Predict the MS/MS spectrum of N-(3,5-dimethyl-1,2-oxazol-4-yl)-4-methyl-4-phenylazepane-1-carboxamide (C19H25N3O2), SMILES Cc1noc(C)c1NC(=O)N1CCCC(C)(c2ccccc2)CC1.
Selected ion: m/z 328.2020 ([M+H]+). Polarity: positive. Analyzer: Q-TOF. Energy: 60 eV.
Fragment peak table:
s (> 30 %): 91.055 [C7H7+]	105.070 [C8H9+]
m (5–30 %): 77.039 [C6H5+]	79.054 [C6H7+]	103.055 [C8H7+]	115.055 [C9H7+]	117.070 [C9H9+]	128.062 [C10H8+]	129.070 [C10H9+]	130.077 [C10H10+]	131.086 [C10H11+]	143.085 [C11H11+]	145.102 [C11H13+]
w (≤ 5 %): 105.034	144.081 [C10H10N+]	146.097 [C10H12N+]
